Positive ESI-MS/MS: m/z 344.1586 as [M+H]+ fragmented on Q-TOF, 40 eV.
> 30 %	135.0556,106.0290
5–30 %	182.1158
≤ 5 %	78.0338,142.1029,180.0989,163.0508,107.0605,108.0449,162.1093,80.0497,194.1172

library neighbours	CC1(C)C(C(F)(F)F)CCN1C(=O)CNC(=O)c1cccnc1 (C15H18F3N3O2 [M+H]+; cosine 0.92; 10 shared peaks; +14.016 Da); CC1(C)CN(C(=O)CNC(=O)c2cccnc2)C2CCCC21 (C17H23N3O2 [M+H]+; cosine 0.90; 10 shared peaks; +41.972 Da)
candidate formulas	C9H20F3N9S (-0.4 ppm), C11H26FN5O2S2 (+0.4 ppm), C16H20F3N3O2 (+1.6 ppm), C14H25N5OS2 (+3.7 ppm), C11H27ClN5O3P (-7.8 ppm); 51 CHNOPSFCl formulas within 10 ppm
formula	C16H20F3N3O2
smiles	CC1(C)CN(C(=O)CNC(=O)c2cccnc2)CCC1C(F)(F)F
name	N-{2-[3,3-dimethyl-4-(trifluoromethyl)piperidin-1-yl]-2-oxoethyl}pyridine-3-carboxamide
